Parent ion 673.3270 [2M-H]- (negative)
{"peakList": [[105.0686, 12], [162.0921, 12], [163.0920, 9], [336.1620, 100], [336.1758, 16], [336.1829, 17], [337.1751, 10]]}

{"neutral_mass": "337.1678", "formula": "C21H23NO3", "precursor_ion": "C42H45N2O6-", "fragments": "336.1620 C21H22NO3-, 162.0921 C10H12NO-", "smiles": "CN(Cc1ccc(C(=O)O)cc1)C(=O)CC1CCc2ccccc2C1", "instrument": "Bruker timsTOF Pro 2", "collision_energy": "stepped 20/40/60 eV", "ccs": "260.6"}
